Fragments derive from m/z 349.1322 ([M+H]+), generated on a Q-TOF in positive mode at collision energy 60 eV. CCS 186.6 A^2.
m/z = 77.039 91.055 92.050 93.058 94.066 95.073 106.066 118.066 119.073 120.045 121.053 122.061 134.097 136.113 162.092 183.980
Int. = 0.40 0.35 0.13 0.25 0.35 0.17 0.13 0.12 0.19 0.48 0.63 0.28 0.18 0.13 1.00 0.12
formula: C18H21ClN2O3
name: N-(4-chloro-2,5-dimethoxyphenyl)-1-cyclopropyl-2,5-dimethyl-1H-pyrrole-3-carboxamide
smiles: COc1cc(NC(=O)c2cc(C)n(C3CC3)c2C)c(OC)cc1Cl
